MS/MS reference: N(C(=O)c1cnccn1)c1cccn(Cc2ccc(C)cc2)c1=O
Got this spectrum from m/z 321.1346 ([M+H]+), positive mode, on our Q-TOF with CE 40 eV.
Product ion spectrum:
mzs = np.array([77.039, 79.055, 103.055, 105.071, 199.062])
intensities = np.array([6, 6, 4, 100, 2])
ann = ["C6H5+", "C6H7+", "C8H7+", "C8H9+", "C10H7N4O+"]
Ion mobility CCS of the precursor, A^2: 177.8
